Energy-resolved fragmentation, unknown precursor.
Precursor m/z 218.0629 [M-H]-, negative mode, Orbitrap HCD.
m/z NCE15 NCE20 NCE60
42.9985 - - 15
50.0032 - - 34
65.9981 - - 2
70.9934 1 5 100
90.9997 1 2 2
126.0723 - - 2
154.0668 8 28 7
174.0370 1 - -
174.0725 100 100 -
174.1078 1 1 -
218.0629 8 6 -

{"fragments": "174.0725 C8H10F2NO-, 154.0668 C8H9FNO-", "formula": "C9H11F2NO3", "smiles": "CC(C)(C)c1nc(C(F)F)c(C(=O)O)o1"}
